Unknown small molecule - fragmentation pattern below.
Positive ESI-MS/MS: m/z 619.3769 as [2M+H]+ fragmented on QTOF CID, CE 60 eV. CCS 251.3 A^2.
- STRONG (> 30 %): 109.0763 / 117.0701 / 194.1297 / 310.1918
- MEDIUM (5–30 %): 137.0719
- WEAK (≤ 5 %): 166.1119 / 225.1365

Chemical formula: C19H23N3O. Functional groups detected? amide, benzene ring, pyrazole. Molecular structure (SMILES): Cc1n[nH]c(C)c1CC(=O)N(C1CC1)C1CCc2ccccc21.
